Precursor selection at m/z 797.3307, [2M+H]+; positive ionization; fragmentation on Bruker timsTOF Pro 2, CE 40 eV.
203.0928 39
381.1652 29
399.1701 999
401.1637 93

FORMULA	C20H23ClN6O
SMILES	Cc1nn(C)c(C)c1-c1cc(C(=O)N2CCNCC2c2cccc(Cl)c2)[nH]n1
